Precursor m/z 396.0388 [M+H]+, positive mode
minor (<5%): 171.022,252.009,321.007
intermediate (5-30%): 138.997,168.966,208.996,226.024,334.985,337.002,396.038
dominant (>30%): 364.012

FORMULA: C16H18BrN3O2S
FRAGMENTS: 364.012 C15H15BrN3OS+; 334.985 C14H12BrN2OS+; 226.024 C10H13BrN+; 208.996 C10H10Br+; 168.966 C7H6Br+; 138.997 C5H3N2OS+
SMILES: COCc1csc(NC(=O)N2CC(Cc3ccccc3Br)C2)n1
INSTRUMENT: Bruker timsTOF Pro 2
COLLISION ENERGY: 20 eV
CCS: 186.4
